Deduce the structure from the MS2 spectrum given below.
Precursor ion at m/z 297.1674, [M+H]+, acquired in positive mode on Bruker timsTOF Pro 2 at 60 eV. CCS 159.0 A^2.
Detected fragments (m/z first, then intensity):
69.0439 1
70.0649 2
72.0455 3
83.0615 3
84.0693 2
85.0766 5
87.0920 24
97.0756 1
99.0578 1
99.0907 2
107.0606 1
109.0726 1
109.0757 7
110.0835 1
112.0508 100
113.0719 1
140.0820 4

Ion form [M+H]+; neutral M computed as 297.1674 - 1.0073 = 296.1601.
Within 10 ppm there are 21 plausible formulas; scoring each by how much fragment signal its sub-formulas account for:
C12H20N6O3 +1.5 ppm, 99%
C10H22F2N6S +2.2 ppm, 95%
C10H17FN10 -6.9 ppm, 96%
C12H20F4N4 -7.7 ppm, 95%
C10H19F3N6O +9.7 ppm, 98%
On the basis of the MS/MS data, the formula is C12H20N6O3 (+1.5 ppm; 6 rings and double bonds).
Observed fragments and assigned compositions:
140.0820 C6H10N3O+, loss of C6H11N3O2
112.0508 C4H6N3O+, loss of C8H15N3O2
109.0757 C6H9N2+, loss of C6H12N4O3
87.0920 C4H11N2+, loss of C8H10N4O3
85.0766 C4H9N2+, loss of C8H12N4O3
83.0615 C4H7N2+, loss of C8H14N4O3
Substructures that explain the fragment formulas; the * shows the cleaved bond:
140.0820 *CNC(=O)N1CCN(*)CC1
112.0508 *Cn1ncn(C)c1=O
87.0920 *N1CCN(*)CC1
85.0766 *N1CCN(*)CC1
ID: CCNC(=O)N1CCN(C(=O)Cn2ncn(C)c2=O)CC1  FORMULA: C12H20N6O3
